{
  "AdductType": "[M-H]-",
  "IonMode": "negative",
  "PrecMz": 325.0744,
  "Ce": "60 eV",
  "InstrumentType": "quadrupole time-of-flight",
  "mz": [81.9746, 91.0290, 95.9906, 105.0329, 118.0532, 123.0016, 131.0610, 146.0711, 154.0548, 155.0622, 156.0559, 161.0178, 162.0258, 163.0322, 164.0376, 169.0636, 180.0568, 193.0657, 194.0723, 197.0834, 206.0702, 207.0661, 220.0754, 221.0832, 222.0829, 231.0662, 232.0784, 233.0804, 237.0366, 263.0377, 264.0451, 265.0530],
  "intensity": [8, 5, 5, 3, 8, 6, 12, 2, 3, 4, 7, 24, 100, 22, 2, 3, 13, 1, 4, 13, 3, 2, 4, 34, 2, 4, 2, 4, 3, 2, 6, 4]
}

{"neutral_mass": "326.0813", "formula": "C14H13F3N4S", "groups": "thioether, benzene ring, imidazole, trifluoromethyl", "smiles": "n1(CC(F)(F)F)ccnc1CSc1nc2cc(C)ccc2[nH]1"}
